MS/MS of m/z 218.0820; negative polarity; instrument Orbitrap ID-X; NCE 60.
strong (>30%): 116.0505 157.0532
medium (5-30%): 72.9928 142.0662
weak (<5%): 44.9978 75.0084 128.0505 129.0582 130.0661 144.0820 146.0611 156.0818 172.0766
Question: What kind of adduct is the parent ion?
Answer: [M-H]-
Question: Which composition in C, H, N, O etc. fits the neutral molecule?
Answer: C12H13NO3
Question: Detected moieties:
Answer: carboxylic acid; alcohol; benzene ring; indole
Question: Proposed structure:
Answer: CC(c1c[nH]c2ccccc12)C(O)C(=O)O
Question: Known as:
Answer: 2-hydroxy-3-(1H-indol-3-yl)butanoic acid
